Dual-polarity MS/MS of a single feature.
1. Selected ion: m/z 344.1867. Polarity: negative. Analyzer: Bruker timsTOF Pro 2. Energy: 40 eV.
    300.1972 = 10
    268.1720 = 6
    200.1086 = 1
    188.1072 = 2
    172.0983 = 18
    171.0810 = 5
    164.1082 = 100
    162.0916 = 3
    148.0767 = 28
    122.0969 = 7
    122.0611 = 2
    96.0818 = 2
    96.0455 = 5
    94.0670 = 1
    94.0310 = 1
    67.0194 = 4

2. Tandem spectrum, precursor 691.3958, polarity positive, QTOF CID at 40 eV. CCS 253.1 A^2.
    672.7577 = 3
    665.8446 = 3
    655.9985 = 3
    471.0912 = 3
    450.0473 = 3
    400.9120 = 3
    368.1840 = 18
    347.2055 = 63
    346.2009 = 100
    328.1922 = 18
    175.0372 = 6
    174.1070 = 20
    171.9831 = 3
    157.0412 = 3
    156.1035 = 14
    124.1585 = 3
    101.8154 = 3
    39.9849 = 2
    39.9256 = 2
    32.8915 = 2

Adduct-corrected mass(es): 345.1940 from 344.1867 as [M-H]-; 345.1943 from 691.3958 as [2M+H]+.
Question: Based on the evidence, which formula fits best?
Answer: C20H27NO4
Question: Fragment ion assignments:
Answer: from the [2M+H]+ precursor, 328.1922 C20H26NO3+, 174.1070 C12H14O+, 156.1035 C8H14NO2+
Question: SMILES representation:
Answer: C1CN(C(=O)CC2CC(c3ccccc3)C2)CC(COC)(C(=O)O)C1
